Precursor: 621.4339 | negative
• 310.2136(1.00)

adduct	[2M-H]-
formula	C16H29N3O3
instrument	Bruker timsTOF Pro 2
collision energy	40 eV
ccs	246.8
